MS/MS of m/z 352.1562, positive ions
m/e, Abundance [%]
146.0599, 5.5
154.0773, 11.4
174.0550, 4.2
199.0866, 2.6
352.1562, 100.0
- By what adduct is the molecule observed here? [M+H]+
- Top-ranked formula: C19H18FN5O
- For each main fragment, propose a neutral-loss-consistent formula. 154.0773 C7H9FN3+
- Inferred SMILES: Cc1ncnc(N2CCN(C(=O)c3nccc4ccccc34)CC2)c1F
- Common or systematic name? 1-[4-(5-fluoro-6-methylpyrimidin-4-yl)piperazine-1-carbonyl]isoquinoline
- Which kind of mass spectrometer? Orbitrap ID-X
- CE: NCE 20%
